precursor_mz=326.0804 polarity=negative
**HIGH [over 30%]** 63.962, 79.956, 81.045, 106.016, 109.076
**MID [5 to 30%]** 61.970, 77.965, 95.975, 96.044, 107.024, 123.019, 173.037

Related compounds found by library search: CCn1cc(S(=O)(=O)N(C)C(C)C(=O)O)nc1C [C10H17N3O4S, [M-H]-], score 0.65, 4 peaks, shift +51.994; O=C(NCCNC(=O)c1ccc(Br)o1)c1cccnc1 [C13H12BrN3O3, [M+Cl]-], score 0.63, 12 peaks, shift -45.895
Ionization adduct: [M-H]-
Mass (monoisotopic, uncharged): 327.0889
Which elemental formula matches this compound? C13H17N3O5S
What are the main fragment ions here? 109.076 C6H9N2-; 79.956 O3S-; 63.962 O2S-
Contained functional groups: ester; sulfonamide
Which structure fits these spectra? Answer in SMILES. CCN1C=C(C(=O)OCc2c(C)noc2C)C(C)=NS1(=O)=O
Name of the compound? (3,5-DIMETHYL-4-ISOXAZOLYL)METHYL 2-ETHYL-5-METHYL-2H-1,2,6-THIADIAZINE-4-CARBOXYLATE 1,1-DIOXIDE
Which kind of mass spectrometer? Orbitrap ID-X
Energy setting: NCE 60%
